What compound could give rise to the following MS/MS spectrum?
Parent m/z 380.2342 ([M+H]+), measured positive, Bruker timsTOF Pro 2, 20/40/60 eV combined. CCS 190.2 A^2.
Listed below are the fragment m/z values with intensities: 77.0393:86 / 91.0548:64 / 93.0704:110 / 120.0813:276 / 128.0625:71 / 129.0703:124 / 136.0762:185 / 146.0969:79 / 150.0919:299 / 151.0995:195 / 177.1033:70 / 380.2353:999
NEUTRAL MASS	379.2260
DIAGNOSTIC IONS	91.0548 = benzyl/tropylium; 77.0393 = phenyl
FORMULA	C23H29N3O2
NAME	N-cyclopropyl-4-({cyclopropyl[(4-methoxy-3,5-dimethylpyridin-2-yl)methyl]amino}methyl)benzamide
SMILES	COc1c(C)cnc(CN(Cc2ccc(C(=O)NC3CC3)cc2)C2CC2)c1C
